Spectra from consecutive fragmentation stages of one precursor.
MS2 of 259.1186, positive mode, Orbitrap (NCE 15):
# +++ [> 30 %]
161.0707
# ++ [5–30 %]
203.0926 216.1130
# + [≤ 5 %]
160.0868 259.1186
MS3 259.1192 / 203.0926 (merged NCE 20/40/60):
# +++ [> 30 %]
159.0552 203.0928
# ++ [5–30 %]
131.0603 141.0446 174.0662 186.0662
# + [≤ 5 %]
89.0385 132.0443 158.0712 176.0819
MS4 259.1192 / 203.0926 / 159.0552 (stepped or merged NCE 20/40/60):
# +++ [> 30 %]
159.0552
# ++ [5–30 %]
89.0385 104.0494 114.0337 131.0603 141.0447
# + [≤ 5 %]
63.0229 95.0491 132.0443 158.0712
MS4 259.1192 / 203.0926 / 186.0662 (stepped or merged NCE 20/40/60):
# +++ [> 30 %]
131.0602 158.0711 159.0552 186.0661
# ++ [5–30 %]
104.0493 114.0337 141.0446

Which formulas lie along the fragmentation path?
C13H15N4O2+, minus C3H4O gives C10H11N4O+, minus CH4N2 gives C9H7N2O+
C13H15N4O2+, minus C3H4O gives C10H11N4O+, minus H3N gives C10H8N3O+
Question: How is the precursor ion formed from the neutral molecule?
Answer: [M+H]+
Question: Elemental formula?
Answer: C13H14N4O2
Question: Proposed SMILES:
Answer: c1cc2c(c(NCc3noc(CC)n3)c1)C(=O)NC2
